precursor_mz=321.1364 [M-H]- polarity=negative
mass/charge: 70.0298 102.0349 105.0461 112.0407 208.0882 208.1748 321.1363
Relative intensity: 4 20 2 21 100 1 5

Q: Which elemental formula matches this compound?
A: C18H18N4O2
Q: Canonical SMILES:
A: NC(=O)CCCC(=O)Nc1ccc(-n2ncc3ccccc32)cc1
Q: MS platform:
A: Bruker timsTOF Pro 2
Q: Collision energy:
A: 20/40/60 eV combined
Q: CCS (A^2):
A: 184.8
